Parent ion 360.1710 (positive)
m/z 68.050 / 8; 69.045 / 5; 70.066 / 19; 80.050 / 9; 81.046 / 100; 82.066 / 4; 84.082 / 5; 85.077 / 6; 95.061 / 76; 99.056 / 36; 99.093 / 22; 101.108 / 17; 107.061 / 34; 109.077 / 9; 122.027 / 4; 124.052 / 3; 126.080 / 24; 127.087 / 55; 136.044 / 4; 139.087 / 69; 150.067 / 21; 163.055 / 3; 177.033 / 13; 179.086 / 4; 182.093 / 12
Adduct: [M+H]+
Neutral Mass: 359.1627
Candidate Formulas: C10H24F2N7O3P (-2.5 ppm), C14H25N5O4S (+2.8 ppm), C17H22ClN7 (+3.3 ppm), C11H29N5O4S2 (-6.6 ppm); 65 CHNOPSFCl formulas within 10 ppm
Formula: C14H25N5O4S
Fragments: 150.067 C7H8N3O+; 139.087 C7H11N2O+; 127.087 C6H11N2O+; 107.061 C6H7N2+; 99.093 C5H11N2+; 99.056 C4H7N2O+; 95.061 C5H7N2+; 81.046 C4H5N2+
Smiles: COCCn1cc(CNC(=O)N2CCCN(S(C)(=O)=O)CC2)cn1
Name: 4-methanesulfonyl-N-{[1-(2-methoxyethyl)-1H-pyrazol-4-yl]methyl}-1,4-diazepane-1-carboxamide
Instrument: Bruker timsTOF Pro 2
Collision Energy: 60 eV
Ccs: 174.4
